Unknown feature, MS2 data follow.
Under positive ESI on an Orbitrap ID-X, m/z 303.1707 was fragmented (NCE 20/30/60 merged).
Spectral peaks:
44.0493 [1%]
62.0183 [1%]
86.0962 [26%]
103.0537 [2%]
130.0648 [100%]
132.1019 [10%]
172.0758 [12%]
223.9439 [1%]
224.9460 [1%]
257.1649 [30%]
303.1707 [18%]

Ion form [M+H]+; neutral M computed as 303.1707 - 1.0073 = 302.1634.
Exam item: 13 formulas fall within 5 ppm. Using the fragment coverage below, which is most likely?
C9H24ClFN6O2 +0.3 ppm, 43%
C8H24FN6O3P +0.9 ppm, 44%
C17H22N2O3 +1.3 ppm, 97%
In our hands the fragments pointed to C17H22N2O3: +1.3 ppm, RDBE 8.
Taking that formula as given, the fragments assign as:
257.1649 C16H21N2O+, loss of formic acid (or H2O + CO) (CH2O2)
172.0758 C11H10NO+, loss of C6H13NO2
132.1019 C6H14NO2+, loss of C11H9NO
130.0648 C9H8N+, loss of C8H15NO3
86.0962 C5H12N+, loss of C12H11NO3; leucine/isoleucine immonium
Product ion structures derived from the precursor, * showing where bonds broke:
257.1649 *C(CC(C)C)NC(=O)CCn1ccc2ccccc21
172.0758 *C(=O)CCn1ccc2ccccc21
132.1019 *NC(CC(C)C)C(=O)O
130.0648 *Cn1ccc2ccccc21
What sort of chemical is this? Carboxylic acids and derivatives / Amino acids, peptides, and analogues
The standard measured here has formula C17H22N2O3 and structure CC(C)CC(NC(=O)CCn1ccc2ccccc21)C(=O)O.
